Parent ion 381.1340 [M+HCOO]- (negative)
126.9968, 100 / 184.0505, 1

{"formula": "C16H21ClN4O2", "groups": "urea, benzene ring, imidazole, aryl chloride", "smiles": "CC(Cn1ccnc1)NC(=O)NCC(C)Oc1ccccc1Cl", "instrument": "Bruker timsTOF Pro 2", "collision_energy": "40 eV", "ccs": "194.3"}
